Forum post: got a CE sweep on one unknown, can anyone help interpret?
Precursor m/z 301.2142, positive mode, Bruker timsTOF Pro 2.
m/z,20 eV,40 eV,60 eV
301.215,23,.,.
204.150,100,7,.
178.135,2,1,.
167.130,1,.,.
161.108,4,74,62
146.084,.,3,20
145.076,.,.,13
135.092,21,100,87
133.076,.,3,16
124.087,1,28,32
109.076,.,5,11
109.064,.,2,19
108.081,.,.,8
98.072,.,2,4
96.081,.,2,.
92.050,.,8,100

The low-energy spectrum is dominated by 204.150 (C12H18N3+), the high-energy spectrum by 92.050 (C6H6N+).
adduct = [M+H]+
fragments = 204.150 C12H18N3+, 161.108 C10H13N2+, 146.084 C9H10N2+, 145.076 C9H9N2+, 135.092 C8H11N2+, 133.076 C8H9N2+, 124.087 C6H10N3+, 109.076 C6H9N2+
formula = C16H24N6
smiles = CC(c1nc(CC)n[nH]1)N1CCN(c2cc(C)ccn2)CC1
